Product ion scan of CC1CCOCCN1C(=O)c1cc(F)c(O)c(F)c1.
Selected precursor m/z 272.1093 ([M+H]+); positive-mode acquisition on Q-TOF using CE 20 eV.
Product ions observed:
peakList = [(116.1079,231,"C6H14NO+"),(157.0103,999,"C7H3F2O2+"),(200.0525,187,"C9H8F2NO2+"),(201.0370,27,"C9H7F2O3+"),(218.0630,45,"C9H10F2NO3+"),(272.1103,251,"C13H16F2NO3+")]
